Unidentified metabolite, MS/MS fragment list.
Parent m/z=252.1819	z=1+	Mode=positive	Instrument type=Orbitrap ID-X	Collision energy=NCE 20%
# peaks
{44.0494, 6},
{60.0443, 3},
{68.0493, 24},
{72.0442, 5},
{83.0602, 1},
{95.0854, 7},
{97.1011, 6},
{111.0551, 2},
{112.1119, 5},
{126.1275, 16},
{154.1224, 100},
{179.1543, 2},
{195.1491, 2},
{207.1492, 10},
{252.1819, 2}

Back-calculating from [M+H]+, 252.1819 - 1.0073 yields a neutral mass of 251.1746 Da.
Exam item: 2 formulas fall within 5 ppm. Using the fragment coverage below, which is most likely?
C12H21N5O +0.1 ppm, 100%
C9H22FN5O2 -4.5 ppm, 29%
Top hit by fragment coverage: C12H21N5O [+0.1 ppm, RDBE 5]
Subformula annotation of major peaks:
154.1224 C9H16NO+, loss of C3H6N4
126.1275 C8H16N+, loss of C4H6N4O
112.1119 C7H14N+, loss of C5H8N4O
97.1011 C7H13+, loss of C5H9N5O
95.0854 C7H11+, loss of C5H11N5O
72.0442 C3H6NO+, loss of C9H16N4
68.0493 C4H6N+, loss of C8H16N4O
44.0494 C2H6N+, loss of C10H16N4O
Likely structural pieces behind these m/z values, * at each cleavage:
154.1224 *CC(=O)NCC1CCCCC1
112.1119 *NCC1CCCCC1
97.1011 *CC1CCCCC1
95.0854 *CC1CCCCC1
Output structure NCc1cn(CC(=O)NCC2CCCCC2)nn1, formula C12H21N5O.
Some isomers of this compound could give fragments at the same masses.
